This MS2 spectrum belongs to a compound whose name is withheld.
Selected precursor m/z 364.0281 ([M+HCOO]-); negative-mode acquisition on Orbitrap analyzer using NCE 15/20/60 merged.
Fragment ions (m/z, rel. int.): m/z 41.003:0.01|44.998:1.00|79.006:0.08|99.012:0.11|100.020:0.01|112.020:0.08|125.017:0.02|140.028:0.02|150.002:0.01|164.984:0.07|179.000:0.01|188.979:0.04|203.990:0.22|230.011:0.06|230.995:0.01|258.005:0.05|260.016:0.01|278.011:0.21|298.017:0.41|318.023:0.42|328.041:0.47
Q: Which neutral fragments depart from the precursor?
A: CH2O2 (formic acid from the adduct) to 318.023
Q: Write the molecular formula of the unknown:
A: C13H12F3NOS2
Q: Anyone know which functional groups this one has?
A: amide, thiophene, trifluoromethyl
Q: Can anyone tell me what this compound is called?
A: N-({[3,3'-bithiophene]-5-yl}methyl)-4,4,4-trifluorobutanamide
Q: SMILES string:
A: O=C(CCC(F)(F)F)NCc1cc(-c2ccsc2)cs1
